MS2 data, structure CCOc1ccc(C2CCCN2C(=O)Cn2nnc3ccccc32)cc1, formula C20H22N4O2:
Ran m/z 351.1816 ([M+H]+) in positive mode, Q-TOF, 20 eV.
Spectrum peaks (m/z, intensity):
strong (>30%): 351.182 [C20H23N4O2+]
medium (5-30%): 70.065 [C4H8N+] 135.081 [C9H11O+] 147.080 [C10H11O+] 173.107 175.112 [C12H15O+] 232.133 [C14H18NO2+] 323.175
weak (<5%): 111.068 226.123 278.152 295.181
CCS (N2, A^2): 187.9
